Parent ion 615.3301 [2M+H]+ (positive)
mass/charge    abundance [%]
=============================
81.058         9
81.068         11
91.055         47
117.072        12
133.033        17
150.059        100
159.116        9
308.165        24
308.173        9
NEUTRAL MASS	307.1606
FORMULA	C17H25NO2S
FRAGMENTS	150.059 C5H12NO2S+, 133.033 C5H9O2S+, 91.055 C7H7+, 81.068 C6H9+, 81.058 C5H7N+
SMILES	O=S1(=O)CCCC1CNC1CCC(Cc2ccccc2)C1
INSTRUMENT	Bruker timsTOF Pro 2
COLLISION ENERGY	60 eV
CCS	231.9
